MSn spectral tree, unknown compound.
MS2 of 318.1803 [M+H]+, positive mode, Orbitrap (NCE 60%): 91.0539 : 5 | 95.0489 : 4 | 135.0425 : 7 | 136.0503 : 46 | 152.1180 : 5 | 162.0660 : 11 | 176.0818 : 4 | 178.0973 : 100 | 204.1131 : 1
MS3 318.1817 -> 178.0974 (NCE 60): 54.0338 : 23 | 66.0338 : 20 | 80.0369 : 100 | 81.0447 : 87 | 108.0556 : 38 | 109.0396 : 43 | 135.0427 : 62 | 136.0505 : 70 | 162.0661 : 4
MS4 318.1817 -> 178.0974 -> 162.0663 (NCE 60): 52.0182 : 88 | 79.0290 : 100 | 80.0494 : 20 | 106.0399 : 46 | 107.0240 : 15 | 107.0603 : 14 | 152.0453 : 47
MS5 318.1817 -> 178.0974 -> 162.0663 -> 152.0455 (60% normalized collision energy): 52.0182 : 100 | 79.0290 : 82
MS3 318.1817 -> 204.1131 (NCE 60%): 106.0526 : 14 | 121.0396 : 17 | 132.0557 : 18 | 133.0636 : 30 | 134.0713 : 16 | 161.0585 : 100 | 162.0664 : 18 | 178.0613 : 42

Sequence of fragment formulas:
C17H24N3O3+ -(C8H12O2)-> C9H12N3O+ -(CH4)-> C8H8N3O+
C17H24N3O3+ -(C6H10O2)-> C11H14N3O+
1. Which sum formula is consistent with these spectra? C17H23N3O3
2. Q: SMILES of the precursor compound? CC(C)Cc1ncc(NC(=O)C2(C(=O)O)CC3(CCC3)C2)cn1
